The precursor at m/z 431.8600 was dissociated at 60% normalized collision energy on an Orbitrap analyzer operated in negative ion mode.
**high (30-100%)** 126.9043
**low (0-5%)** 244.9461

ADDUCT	[M-H]-
FORMULA	C9H9I2NO3
NP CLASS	Amino acids and Peptides; Small peptides; Aminoacids
NAME	3,5-Diiodo-L-tyrosine
SMILES	NC(Cc1cc(I)c(O)c(I)c1)C(=O)O
REPORTED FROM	Homo sapiens
